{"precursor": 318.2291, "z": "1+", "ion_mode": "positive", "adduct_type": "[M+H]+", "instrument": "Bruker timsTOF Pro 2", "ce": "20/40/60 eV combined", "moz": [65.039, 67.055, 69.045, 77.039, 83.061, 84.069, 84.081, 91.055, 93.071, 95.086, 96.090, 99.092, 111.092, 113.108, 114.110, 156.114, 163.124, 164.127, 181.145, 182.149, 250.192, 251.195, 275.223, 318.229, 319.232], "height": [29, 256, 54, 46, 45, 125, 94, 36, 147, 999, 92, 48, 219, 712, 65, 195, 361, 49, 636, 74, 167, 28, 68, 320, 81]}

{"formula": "C17H27N5O", "smiles": "CCN1CCN(C(=O)NC(C2CC2)C2CC2)CC1c1ncc[nH]1"}
